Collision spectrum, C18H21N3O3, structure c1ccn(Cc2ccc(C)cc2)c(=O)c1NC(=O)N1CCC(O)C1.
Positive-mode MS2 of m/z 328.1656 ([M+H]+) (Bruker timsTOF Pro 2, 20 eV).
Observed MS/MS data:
- big peaks: 88.076 [C4H10NO+],105.070 [C8H9+],241.098 [C14H13N2O2+]
- small peaks: 328.166 [C18H22N3O3+]
